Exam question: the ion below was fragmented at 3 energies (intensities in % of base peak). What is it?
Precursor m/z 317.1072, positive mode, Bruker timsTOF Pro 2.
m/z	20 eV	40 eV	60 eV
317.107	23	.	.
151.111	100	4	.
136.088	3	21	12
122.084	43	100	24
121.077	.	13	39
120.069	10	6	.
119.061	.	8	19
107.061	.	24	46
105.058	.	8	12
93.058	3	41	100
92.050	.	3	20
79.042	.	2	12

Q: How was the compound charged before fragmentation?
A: [M+H]+
Q: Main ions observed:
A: 136.088 C7H10N3+; 122.084 C7H10N2+; 121.077 C7H9N2+; 119.061 C7H7N2+; 107.061 C6H7N2+; 105.058 C7H7N+; 92.050 C6H6N+; 79.042 C5H5N+
Q: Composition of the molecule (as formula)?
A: C15H16N4O2S
Q: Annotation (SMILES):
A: CN(C)c1ncccc1N(C)S(=O)(=O)c1ccc(C#N)cc1
